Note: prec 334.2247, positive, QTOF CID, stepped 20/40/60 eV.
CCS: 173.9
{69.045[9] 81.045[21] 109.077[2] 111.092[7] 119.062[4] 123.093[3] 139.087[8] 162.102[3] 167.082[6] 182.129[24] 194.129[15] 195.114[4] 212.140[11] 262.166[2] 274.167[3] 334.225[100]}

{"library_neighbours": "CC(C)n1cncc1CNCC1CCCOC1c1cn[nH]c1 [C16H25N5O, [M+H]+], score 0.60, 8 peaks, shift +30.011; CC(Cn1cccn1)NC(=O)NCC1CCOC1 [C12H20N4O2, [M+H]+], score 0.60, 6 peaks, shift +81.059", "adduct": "[M+H]+", "formula": "C17H27N5O2", "smiles": "COCCn1cc(C2OCCC2NCc2cncn2C(C)C)cn1"}
